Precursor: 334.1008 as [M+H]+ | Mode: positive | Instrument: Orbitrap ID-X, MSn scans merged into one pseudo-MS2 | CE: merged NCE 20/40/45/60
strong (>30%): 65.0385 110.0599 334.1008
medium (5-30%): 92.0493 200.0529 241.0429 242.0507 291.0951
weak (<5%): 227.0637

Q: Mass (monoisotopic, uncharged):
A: 333.0936
Q: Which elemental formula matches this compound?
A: C19H15N3OS
Q: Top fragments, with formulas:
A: 242.0507 C13H10N2OS+, 241.0429 C13H9N2OS+, 92.0493 C6H6N+
Q: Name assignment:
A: 7-(4-METHYLPHENYL)-3-[(PYRIDIN-2-YL)METHYL]-3H,4H-THIENO[3,2-D]PYRIMIDIN-4-ONE
Q: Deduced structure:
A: c1ccc(Cn2cnc3c(-c4ccc(C)cc4)csc3c2=O)nc1
